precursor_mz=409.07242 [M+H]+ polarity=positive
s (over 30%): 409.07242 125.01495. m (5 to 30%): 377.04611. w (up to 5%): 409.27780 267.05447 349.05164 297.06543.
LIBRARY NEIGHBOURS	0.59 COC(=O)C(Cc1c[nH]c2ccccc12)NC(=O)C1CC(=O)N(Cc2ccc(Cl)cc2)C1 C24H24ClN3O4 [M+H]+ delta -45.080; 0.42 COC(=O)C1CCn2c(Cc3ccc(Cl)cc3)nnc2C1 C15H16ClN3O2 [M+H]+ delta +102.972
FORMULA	C17H17ClN4O4S
FRAGMENTS	377.04611 C16H14ClN4O3S+; 267.05447 C10H11N4O3S+; 125.01495 C7H6Cl+
NEUTRAL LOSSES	CH4O (methanol) to 377.04611
DIAGNOSTIC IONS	125.01495 = chlorobenzyl
SMILES	c1cccc(Cn2c(SC(C)C(=O)OC)nc3c2c(=O)[nH]c(=O)n3C)c1Cl
INSTRUMENT	Orbitrap ID-X
COLLISION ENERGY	NCE 20%
